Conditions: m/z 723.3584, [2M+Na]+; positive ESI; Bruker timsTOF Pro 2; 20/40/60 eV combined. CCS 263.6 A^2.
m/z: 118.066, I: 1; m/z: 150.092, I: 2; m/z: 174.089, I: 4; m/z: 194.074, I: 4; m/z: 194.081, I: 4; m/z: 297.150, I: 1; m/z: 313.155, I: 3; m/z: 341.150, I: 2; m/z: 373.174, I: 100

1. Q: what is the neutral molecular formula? C18H26N2O5
2. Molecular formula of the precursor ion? C36H52N4NaO10+
3. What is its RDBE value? 7
4. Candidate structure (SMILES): COCC1(C(=O)O)CCCN1CC(=O)N(C)Cc1ccccc1OC
